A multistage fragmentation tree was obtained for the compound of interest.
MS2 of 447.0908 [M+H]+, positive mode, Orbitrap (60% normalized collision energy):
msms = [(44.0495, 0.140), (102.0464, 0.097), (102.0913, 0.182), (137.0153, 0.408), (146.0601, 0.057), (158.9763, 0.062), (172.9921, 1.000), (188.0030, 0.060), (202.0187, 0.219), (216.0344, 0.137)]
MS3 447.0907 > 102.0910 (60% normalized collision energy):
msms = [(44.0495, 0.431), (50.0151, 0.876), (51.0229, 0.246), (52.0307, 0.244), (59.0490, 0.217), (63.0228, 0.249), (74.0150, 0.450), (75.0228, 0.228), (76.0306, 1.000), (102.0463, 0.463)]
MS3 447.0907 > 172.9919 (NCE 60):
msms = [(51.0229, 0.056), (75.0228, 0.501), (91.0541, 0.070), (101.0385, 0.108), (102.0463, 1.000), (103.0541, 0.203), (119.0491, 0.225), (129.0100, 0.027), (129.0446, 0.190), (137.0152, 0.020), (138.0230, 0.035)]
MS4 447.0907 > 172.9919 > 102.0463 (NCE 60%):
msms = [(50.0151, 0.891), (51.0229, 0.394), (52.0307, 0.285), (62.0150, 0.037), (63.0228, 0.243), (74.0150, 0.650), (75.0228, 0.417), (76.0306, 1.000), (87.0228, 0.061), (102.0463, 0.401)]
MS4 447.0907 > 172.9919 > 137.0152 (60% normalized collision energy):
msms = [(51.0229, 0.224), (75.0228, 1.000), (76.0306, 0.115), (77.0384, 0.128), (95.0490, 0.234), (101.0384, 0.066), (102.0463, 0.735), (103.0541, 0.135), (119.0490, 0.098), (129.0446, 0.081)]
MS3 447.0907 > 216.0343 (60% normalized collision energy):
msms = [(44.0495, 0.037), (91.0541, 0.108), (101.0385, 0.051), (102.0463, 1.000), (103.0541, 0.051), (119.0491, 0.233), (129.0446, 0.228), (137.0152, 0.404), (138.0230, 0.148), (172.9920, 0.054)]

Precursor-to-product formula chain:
C19H25Cl2N2O4S+ -(C14H13Cl2NO3S)-> C5H12NO+
C19H25Cl2N2O4S+ -(C11H18N2O4S)-> C8H7Cl2+ -(Cl2H)-> C8H6+
C19H25Cl2N2O4S+ -(C11H18N2O4S)-> C8H7Cl2+ -(ClH)-> C8H6Cl+
C19H25Cl2N2O4S+ -(C9H13NO4S)-> C10H12Cl2N+
formula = C19H24Cl2N2O4S
class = Sulfanilides
smiles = c1cc(NS(C)(=O)=O)ccc1OCC(O)CN(C)CCc1ccc(Cl)c(Cl)c1
